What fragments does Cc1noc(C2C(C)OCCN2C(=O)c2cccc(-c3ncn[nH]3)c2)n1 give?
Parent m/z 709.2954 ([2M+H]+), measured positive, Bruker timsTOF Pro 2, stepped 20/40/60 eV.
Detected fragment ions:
144.0559;3.9%|172.0507;100.0%|271.1197;7.3%
Ion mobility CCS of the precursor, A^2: 259.5
